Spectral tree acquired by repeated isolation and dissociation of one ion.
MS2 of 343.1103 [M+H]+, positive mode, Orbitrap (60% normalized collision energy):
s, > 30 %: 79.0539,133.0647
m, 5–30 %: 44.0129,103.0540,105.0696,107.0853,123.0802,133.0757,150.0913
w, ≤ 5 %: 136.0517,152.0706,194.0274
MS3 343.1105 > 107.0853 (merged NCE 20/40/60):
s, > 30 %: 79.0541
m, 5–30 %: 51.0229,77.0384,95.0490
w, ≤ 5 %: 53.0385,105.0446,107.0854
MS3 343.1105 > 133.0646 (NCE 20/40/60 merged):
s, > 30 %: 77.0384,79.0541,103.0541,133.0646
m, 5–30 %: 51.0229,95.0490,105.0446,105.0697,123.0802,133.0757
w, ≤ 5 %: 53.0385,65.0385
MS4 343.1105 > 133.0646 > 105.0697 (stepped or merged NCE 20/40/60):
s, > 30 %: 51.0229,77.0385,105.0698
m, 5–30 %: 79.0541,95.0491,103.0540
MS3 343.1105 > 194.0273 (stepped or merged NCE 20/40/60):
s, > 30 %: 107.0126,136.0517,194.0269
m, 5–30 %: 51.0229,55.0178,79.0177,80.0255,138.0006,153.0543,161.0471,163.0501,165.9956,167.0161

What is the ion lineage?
C18H19N2O3S+ -(C10H8N2O3S)-> C8H11+
C18H19N2O3S+ -(C9H10N2O2S)-> C9H9O+ -(CO)-> C8H9+
C18H19N2O3S+ -(C9H11NO)-> C9H8NO2S+
Deduce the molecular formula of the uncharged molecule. C18H18N2O3S. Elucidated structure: CCc1ccc(C(=O)NC(=S)Nc2ccc3c(c2)OCCO3)cc1.
